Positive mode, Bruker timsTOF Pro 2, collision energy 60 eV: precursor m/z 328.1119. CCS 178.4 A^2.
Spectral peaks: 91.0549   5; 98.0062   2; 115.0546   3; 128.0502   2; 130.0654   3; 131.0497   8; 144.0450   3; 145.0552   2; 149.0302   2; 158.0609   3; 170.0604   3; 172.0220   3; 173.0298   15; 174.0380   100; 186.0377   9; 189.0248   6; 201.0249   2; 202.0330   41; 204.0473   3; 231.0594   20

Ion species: [M+H]+
What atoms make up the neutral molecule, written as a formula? C17H17N3O2S
What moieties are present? amide, nitrile, benzene ring, thiazole
Proposed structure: CNC(=O)c1cnc(C=Cc2cccc(OCCCC#N)c2)s1
Q: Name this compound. 2-{2-[3-(3-cyanopropoxy)phenyl]ethenyl}-N-methyl-1,3-thiazole-5-carboxamide
